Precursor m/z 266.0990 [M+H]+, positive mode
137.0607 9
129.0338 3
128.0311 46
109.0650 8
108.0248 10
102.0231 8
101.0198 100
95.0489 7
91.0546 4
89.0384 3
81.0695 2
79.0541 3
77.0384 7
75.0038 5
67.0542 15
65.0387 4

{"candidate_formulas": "C14H13F2NO2 (+1.1 ppm), C8H15N3O7 (+2.7 ppm), C17H15NS (-3.0 ppm), C11H20ClNO2S (+5.3 ppm), C14H16FNOS (-7.3 ppm); 22 CHNOPSFCl formulas within 10 ppm", "formula": "C14H13F2NO2", "fragments": "137.0607 C8H9O2+, 128.0311 C6H4F2N+, 109.0650 C7H9O+, 108.0248 C6H3FN+, 95.0489 C6H7O+, 77.0384 C6H5+, 67.0542 C5H7+, 65.0387 C5H5+", "groups": "amide, benzene ring, furan, aryl fluoride", "smiles": "Cc1oc(C)c(C(=O)Nc2ccc(F)cc2F)c1C", "name": "N-(2,4-difluorophenyl)-2,4,5-trimethylfuran-3-carboxamide", "instrument": "Bruker timsTOF Pro 2", "collision_energy": "60 eV", "ccs": "155.6"}
